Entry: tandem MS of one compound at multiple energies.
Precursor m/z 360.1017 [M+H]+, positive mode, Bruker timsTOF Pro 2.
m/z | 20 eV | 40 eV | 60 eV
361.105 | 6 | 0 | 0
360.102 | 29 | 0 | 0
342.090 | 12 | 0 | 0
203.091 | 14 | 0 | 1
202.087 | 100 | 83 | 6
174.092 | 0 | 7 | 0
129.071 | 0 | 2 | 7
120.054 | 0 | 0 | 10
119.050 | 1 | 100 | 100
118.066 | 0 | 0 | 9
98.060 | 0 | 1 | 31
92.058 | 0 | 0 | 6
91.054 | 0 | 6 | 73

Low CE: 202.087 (C12H12NO2+) most intense. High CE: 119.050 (C8H7O+) most intense.
1. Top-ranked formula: C17H17N3O4S
2. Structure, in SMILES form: C(NC(=O)c1cccc(CN2CCCC2=O)c1)c1nc(C(=O)O)cs1
3. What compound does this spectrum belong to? 2-[({3-[(2-oxopyrrolidin-1-yl)methyl]phenyl}formamido)methyl]-1,3-thiazole-4-carboxylic acid
